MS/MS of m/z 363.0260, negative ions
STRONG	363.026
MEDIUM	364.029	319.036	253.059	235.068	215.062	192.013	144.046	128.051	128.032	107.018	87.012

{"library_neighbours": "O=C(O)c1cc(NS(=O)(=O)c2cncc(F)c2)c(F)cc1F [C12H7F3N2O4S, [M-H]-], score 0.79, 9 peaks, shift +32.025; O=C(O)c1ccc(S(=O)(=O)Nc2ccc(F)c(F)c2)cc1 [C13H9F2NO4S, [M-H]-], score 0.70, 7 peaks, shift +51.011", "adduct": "[M-H]-", "candidate_formulas": "C16H10F2N2O4S (+0.9 ppm), C12H15ClFN4O2PS (+1.9 ppm), C11H6ClFN10O2 (-4.1 ppm), C10H15ClF2N2O6S (+7.0 ppm), C9H11ClFN8O3P (-8.7 ppm); 172 CHNOPSFCl formulas within 10 ppm", "formula": "C16H10F2N2O4S", "precursor_ion": "C16H9F2N2O4S-", "groups": "carboxylic acid; aniline nitrogen; sulfonamide; benzene ring; pyridine; aryl fluoride", "smiles": "c1(F)cc(F)c(C(=O)O)cc1NS(=O)(=O)c1cccc2ncccc12", "instrument": "Bruker timsTOF Pro 2", "collision_energy": "stepped 20/40/60 eV", "ccs": "172.8"}
